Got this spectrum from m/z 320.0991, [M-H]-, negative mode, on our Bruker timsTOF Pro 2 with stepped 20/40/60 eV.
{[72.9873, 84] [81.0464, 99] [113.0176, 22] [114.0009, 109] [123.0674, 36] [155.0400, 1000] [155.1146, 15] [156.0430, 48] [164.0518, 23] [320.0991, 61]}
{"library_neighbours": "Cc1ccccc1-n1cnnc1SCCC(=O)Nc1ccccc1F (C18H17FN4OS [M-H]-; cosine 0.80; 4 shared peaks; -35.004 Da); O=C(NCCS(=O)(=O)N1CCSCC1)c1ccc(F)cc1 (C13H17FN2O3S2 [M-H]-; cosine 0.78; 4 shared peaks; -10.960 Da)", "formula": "C14H16FN5OS", "fragments": "155.0400 C5H7N4S-; 123.0674 C5H7N4-", "smiles": "Nc1nnc(SCCC(=O)Nc2cccc(F)c2)n1C1CC1"}
